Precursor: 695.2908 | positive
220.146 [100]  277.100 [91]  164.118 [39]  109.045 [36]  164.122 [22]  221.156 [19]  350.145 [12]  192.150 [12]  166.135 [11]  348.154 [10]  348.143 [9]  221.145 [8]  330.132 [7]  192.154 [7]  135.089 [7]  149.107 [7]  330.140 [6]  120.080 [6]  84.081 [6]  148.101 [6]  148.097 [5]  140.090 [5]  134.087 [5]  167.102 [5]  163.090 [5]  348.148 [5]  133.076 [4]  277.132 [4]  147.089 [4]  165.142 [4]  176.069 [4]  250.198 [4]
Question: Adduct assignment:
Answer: [2M+H]+
Question: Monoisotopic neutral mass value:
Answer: 347.1401
Question: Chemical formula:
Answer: C18H22ClN3O2
Question: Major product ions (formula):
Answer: 192.150 C11H18N3+; 166.135 C9H16N3+; 149.107 C9H13N2+; 120.080 C8H10N+; 84.081 C5H10N+
Question: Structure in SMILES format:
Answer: Cc1cc(C2CCCN(C(=O)C(C)Oc3ccccc3Cl)C2)n[nH]1
Question: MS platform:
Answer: Bruker timsTOF Pro 2
Question: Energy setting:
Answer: 60 eV
Question: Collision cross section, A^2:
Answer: 260.5
